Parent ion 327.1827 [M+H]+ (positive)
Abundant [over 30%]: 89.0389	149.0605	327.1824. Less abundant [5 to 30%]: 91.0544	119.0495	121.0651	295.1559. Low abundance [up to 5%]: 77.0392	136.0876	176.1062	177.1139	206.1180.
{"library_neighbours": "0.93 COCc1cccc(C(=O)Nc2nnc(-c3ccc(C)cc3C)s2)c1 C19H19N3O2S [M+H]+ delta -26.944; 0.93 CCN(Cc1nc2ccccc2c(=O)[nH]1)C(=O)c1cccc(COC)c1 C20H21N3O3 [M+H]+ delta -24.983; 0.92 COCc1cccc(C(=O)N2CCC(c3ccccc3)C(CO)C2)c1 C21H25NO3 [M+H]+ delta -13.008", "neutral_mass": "326.1743", "formula": "C18H22N4O2", "diagnostic_ions": "91.0544 = benzyl/tropylium, 77.0392 = phenyl", "rdbe": "10", "smiles": "COCc1cccc(C(=O)N2CCCN(c3ncccn3)CC2)c1", "instrument": "Bruker timsTOF Pro 2", "collision_energy": "20/40/60 eV combined", "ccs": "171.8"}
